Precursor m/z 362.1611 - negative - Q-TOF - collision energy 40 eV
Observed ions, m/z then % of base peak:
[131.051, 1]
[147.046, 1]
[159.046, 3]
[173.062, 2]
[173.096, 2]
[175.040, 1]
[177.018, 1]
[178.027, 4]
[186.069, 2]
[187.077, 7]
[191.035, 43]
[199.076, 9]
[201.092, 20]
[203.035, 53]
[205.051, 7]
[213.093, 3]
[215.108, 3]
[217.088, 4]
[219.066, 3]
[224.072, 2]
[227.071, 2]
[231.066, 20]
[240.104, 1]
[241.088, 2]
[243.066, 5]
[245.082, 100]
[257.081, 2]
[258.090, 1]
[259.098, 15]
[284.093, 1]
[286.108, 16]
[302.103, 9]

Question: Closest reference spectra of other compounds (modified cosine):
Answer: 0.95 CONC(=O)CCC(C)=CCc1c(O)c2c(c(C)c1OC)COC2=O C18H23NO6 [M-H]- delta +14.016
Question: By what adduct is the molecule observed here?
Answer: [M-H]-
Question: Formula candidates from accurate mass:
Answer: C10H27FN5O6P (+0.2 ppm), C19H25NO6 (+0.5 ppm), C11H28F2N5O2PS (+4.0 ppm), C20H26FNO2S (+4.3 ppm); 55 CHNOPSFCl formulas within 10 ppm
Question: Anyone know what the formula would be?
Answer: C19H25NO6
Question: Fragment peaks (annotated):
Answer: 302.103 C16H16NO5-; 286.108 C16H16NO4-; 259.098 C15H15O4-; 245.082 C14H13O4-; 231.066 C13H11O4-; 201.092 C13H13O2-; 199.076 C13H11O2-; 191.035 C10H7O4-
Question: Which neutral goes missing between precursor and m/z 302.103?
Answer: C3H8O
Question: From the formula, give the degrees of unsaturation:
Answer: 8
Question: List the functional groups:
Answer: lactone, amide, phenol, methoxy, benzene ring
Question: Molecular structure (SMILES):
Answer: CCONC(=O)CCC(C)=CCc1c(O)c2c(c(C)c1OC)COC2=O
